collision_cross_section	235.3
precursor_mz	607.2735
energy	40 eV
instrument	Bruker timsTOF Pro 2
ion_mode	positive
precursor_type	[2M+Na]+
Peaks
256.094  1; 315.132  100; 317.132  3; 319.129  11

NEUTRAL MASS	292.1423
FORMULA	C15H20N2O4
PRECURSOR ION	C30H40N4NaO8+
SMILES	NC(=O)CC1(O)CCCN(C(=O)c2ccoc2C2CC2)C1
